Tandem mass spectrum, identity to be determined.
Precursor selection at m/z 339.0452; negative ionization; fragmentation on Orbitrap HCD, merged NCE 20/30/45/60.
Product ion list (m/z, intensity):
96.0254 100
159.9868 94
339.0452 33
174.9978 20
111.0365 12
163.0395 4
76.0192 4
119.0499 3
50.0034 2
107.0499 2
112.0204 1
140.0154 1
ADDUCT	[M-H]-
FORMULA	C14H13FN2O5S
SMILES	O=C(O)C(Cc1ccc(O)cc1)NS(=O)(=O)c1cncc(F)c1
